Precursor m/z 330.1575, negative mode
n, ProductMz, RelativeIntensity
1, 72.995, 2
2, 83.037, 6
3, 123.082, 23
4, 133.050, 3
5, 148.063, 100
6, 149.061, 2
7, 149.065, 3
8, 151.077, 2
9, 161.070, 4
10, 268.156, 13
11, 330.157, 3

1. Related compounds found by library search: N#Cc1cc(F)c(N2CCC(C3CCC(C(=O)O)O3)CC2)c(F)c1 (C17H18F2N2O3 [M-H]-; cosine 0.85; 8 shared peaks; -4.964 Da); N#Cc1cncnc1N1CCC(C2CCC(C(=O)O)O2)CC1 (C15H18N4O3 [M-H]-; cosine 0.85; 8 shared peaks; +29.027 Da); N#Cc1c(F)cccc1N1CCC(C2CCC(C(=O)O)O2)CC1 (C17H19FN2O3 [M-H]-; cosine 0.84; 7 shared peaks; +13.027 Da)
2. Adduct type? [M-H]-
3. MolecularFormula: C16H21N5O3
4. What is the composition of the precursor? C16H20N5O3-
5. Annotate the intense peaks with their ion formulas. 268.156 C15H18N5-; 148.063 C6H6N5-; 123.082 C8H11O-
6. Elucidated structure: Cc1cc(N2CCC(C3CCC(C(=O)O)O3)CC2)n2ncnc2n1
7. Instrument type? Bruker timsTOF Pro 2
8. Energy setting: 40 eV
9. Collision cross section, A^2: 181.8
